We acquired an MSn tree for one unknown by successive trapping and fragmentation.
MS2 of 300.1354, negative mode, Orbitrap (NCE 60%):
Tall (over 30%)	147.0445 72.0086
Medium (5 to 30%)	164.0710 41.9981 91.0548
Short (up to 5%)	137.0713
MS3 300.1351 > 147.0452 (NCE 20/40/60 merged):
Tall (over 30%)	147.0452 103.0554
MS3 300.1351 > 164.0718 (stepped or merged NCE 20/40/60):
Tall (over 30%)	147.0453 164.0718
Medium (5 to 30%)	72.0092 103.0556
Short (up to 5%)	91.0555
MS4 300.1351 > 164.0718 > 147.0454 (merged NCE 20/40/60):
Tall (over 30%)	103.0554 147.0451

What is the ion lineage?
C16H18N3O3- -(C7H11N3O)-> C9H7O2-
C16H18N3O3- -(C7H8N2O)-> C9H10NO2- -(H3N)-> C9H7O2-
ADDUCT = [M-H]-
FORMULA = C16H19N3O3
SMILES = Cc1n[nH]c(C)c1CC(=O)NC(Cc1ccccc1)C(=O)O
